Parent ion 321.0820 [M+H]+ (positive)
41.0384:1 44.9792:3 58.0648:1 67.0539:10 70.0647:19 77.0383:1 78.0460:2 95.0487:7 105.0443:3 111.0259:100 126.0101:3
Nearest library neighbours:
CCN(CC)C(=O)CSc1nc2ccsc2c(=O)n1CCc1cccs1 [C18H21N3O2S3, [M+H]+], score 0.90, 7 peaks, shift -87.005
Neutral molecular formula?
C16H17ClN2OS
Top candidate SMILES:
O=C(Nc1ccccc1Cl)N(CCc1cccs1)C1CC1
Instrument:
Orbitrap ID-X
Energy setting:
60% (normalized)
